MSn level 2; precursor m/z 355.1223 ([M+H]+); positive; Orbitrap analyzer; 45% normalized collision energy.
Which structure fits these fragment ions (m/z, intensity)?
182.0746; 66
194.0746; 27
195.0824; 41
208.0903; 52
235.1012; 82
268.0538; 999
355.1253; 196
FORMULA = C18H18N4O2S
SMILES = Cc1cc(-c2nc3ncccc3o2)ccc1NC(=S)NC(=O)C(C)C
